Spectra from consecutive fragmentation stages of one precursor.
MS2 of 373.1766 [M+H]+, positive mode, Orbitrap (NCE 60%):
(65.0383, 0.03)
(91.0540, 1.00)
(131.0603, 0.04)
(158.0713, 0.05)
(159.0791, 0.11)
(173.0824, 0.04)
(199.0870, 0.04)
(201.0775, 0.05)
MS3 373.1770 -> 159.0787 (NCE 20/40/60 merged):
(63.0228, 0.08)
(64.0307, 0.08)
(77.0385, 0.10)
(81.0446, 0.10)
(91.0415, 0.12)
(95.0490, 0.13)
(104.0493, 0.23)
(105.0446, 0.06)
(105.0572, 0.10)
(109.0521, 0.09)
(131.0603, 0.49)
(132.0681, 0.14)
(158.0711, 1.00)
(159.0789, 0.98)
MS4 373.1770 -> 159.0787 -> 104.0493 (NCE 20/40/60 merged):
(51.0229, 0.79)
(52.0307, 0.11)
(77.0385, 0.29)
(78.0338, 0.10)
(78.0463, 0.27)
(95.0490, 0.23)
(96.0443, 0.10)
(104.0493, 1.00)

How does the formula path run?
C21H21N6O+ -(C12H12N3O)-> C9H9N3+
- Provide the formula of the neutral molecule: C21H20N6O
- Resolved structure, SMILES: Cc1c(C(=O)NCc2ccc(-n3ccnc3)nc2)cnn1Cc1ccccc1
